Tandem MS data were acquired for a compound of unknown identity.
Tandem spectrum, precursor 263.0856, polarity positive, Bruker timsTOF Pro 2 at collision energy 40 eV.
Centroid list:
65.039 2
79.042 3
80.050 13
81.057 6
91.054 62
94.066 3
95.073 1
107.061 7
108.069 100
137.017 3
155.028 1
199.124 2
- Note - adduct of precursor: [M+H]+
- Top-ranked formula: C13H14N2O2S
- List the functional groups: aniline nitrogen, sulfonamide, benzene ring, pyridine
- What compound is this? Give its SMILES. Cc1ccncc1NS(=O)(=O)Cc1ccccc1
- What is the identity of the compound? N-(4-methylpyridin-3-yl)-1-phenylmethanesulfonamide
